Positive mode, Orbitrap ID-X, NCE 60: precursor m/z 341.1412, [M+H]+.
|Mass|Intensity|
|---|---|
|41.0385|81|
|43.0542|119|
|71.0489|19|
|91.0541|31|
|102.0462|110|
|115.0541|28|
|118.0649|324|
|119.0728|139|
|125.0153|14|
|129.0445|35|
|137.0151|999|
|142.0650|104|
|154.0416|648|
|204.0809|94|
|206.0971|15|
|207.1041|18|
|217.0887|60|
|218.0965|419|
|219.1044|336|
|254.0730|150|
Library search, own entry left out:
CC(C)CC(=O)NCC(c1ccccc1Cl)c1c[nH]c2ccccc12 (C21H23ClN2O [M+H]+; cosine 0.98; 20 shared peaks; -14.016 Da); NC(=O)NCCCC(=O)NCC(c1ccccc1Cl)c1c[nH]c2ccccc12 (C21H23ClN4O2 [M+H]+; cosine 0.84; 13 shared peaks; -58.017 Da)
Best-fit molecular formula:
C20H21ClN2O
Main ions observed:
254.0730 C16H13ClN+, 219.1044 C16H13N+, 218.0965 C16H12N+, 154.0416 C8H9ClN+, 137.0151 C8H6Cl+, 119.0728 C8H9N+, 118.0649 C8H8N+, 43.0542 C3H7+
Structural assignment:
CC(C)C(=O)NCC(c1ccccc1Cl)c1c[nH]c2ccccc12
